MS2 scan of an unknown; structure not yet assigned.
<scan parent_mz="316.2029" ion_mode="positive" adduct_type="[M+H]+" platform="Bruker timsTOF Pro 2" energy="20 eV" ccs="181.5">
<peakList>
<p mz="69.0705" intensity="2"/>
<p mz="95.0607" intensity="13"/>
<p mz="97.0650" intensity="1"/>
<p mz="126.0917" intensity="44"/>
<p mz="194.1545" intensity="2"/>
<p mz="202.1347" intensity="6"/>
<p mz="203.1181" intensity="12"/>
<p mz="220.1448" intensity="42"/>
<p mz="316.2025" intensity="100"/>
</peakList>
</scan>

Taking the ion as [M+H]+, the neutral mass is 316.2029 - 1.0073 = 315.1956 Da.
Formula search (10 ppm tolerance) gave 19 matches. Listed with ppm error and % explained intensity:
C18H25N3O2 +3.0 ppm, 100%
C13H26ClN7 +5.7 ppm, 56%
C11H22FN9O +7.9 ppm, 100%
Fragment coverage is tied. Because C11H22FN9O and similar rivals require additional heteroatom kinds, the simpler C18H25N3O2 is chosen (+3.0 ppm; RDBE 8).
Fragment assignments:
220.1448 C12H18N3O+, loss of C6H8O
203.1181 C12H15N2O+, loss of C6H11NO
202.1347 C12H16N3+, loss of C6H10O2
126.0917 C7H12NO+, loss of C11H14N2O
95.0607 C5H7N2+, loss of C13H19NO2
ID: O=C(Nc1cccnc1)C1CCC(NC(=O)C2CCCC2)CC1  FORMULA: C18H25N3O2
